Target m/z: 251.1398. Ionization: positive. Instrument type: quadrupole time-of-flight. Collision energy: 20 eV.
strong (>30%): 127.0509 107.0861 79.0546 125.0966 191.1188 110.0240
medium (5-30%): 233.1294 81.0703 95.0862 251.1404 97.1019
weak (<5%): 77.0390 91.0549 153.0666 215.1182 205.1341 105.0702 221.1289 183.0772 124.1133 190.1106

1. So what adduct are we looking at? [M+H]+
2. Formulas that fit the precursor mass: C10H19FN2O4 (-1.4 ppm), C13H18N2O3 (+3.1 ppm), C8H19ClN6O (+6.5 ppm), C11H15FN6 (-6.8 ppm), C7H19N6O2P (+7.2 ppm); 9 CHNOPSFCl formulas within 10 ppm
3. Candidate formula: C13H18N2O3
4. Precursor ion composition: C13H19N2O3+
5. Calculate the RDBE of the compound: 6
6. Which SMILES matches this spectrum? Cc1cc(C(=O)NC2CCOC23CCCC3)no1
7. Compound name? 5-methyl-N-{1-oxaspiro[4.4]nonan-4-yl}-1,2-oxazole-3-carboxamide
